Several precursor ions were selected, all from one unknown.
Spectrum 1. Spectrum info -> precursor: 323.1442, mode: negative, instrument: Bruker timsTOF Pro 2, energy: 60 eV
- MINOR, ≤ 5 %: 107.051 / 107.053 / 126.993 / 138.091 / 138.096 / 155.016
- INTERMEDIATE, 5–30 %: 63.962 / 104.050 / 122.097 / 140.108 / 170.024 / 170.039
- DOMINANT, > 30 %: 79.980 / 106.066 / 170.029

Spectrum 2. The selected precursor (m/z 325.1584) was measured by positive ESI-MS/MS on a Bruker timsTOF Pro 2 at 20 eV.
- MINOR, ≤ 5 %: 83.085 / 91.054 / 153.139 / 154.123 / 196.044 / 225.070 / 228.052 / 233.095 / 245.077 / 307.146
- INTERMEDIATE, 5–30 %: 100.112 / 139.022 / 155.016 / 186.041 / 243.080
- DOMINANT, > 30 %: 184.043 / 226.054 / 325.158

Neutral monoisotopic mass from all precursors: 324.1515 from 323.1442 as [M-H]-; 324.1511 from 325.1584 as [M+H]+.
Best-fit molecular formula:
C16H24N2O3S
Which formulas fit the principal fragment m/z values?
from the [M-H]- precursor, 170.029 C7H8NO2S-, 140.108 C8H14NO-, 122.097 C8H12N-, 106.066 C7H8N-, 79.980 H2NO2S-
Structure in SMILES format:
c1cc(C)ccc1S(=O)(=O)NCCC(=O)NC1CCCCC1
